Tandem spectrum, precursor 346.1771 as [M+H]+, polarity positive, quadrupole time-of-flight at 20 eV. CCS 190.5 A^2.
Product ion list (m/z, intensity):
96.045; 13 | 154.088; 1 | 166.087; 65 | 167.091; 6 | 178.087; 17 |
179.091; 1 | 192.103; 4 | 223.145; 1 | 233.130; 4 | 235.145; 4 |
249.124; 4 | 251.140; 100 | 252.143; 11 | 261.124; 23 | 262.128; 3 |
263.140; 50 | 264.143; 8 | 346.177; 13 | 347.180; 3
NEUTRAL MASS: 345.1689
PRECURSOR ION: C18H24N3O4+
FRAGMENTS: 263.140 C14H19N2O3+, 251.140 C13H19N2O3+, 166.087 C9H12NO2+
FORMULA: C18H23N3O4
RDBE: 9
GROUPS: lactam, methoxy, tertiary amine, benzene ring
SMILES: COc1cc(OC)cc(N2CCC(N(C)Cc3cnoc3C)C2=O)c1
